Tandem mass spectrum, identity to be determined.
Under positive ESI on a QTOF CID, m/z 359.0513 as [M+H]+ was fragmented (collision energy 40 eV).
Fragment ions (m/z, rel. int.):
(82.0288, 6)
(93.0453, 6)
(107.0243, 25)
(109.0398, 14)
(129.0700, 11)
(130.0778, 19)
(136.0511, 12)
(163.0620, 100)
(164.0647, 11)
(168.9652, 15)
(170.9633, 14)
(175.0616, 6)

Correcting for [M+H]+, the parent compound comes out at 359.0513 - 1.0073 = 358.0440 Da.
Elemental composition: C16H15BrN4O, +3.1 ppm, RDBE 11.
Consistent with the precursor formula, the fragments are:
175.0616 C8H7N4O+, loss of C8H9Br
168.9652 C7H6Br+, loss of C9H10N4O
163.0620 C7H7N4O+, loss of C9H9Br
136.0511 C6H6N3O+, loss of C10H10BrN
130.0778 C10H10+, loss of C6H6BrN4O
129.0700 C10H9+, loss of C6H7BrN4O
Substructure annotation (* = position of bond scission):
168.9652 *Cc1ccccc1Br
136.0511 *c1ncnc2onc(C)c12
Hence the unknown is Cc1noc2ncnc(N3CC(Cc4ccccc4Br)C3)c12, corresponding to C16H15BrN4O.
